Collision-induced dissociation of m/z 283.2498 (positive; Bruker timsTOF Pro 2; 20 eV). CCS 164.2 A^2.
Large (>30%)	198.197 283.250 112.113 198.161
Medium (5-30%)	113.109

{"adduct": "[M+H]+", "candidate_formulas": "C15H30N4O (+2.0 ppm), C8H27FN10 (+7.5 ppm)", "formula": "C15H30N4O", "precursor_ion": "C15H31N4O+", "fragments": "198.197 C11H24N3+, 198.161 C10H20N3O+, 112.113 C7H14N+", "smiles": "CC(C)NC(=O)N1CCN(CCN2CCCCC2)CC1"}
